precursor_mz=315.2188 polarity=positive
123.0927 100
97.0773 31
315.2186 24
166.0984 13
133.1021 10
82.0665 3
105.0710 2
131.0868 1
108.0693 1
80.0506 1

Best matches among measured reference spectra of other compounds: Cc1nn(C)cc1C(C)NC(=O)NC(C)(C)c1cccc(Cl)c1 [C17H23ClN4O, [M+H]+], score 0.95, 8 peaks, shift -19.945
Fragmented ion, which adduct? [M+H]+
Calc. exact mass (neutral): 314.2107
What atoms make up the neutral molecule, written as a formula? C18H26N4O
Identify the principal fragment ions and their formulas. 166.0984 C8H12N3O+; 123.0927 C7H11N2+; 97.0773 C5H9N2+
SMILES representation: Cc1ccc(C)c(C(C)NC(=O)NC(C)c2cn(C)nc2C)c1
Library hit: 3-[1-(1,3-dimethyl-1H-pyrazol-4-yl)ethyl]-1-[1-(2,5-dimethylphenyl)ethyl]urea
Which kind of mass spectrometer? Bruker timsTOF Pro 2
Which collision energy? 20/40/60 eV combined
CCS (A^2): 177.5
